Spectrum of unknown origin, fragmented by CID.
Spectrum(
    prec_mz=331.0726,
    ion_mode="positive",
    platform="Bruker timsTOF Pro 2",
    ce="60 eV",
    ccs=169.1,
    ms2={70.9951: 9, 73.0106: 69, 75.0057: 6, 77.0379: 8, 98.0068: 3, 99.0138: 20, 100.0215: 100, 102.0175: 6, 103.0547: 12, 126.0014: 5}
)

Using [M+H]+, the arithmetic 331.0726 - 1.0073 gives 330.0653 Da for M.
99 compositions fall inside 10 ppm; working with C14H13F3N2O2S (+1.0 ppm; RDBE 8).
Consistent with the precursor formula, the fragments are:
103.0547 C8H7+, loss of C6H7F3N2O2S
100.0215 C4H6NS+, loss of C10H8F3NO2
99.0138 C4H5NS+, loss of C10H9F3NO2
77.0379 C6H5+, loss of C8H9F3N2O2S; phenyl
These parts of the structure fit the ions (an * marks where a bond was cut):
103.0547 *CCc1ccc(*)cc1
100.0215 *c1scnc1C
99.0138 *c1scnc1C
77.0379 *c1ccc(*)cc1
The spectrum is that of 4-methyl-N-{2-[4-(trifluoromethoxy)phenyl]ethyl}-1,3-thiazole-5-carboxamide, C14H13F3N2O2S, SMILES FC(F)(F)Oc1ccc(CCNC(=O)c2scnc2C)cc1.
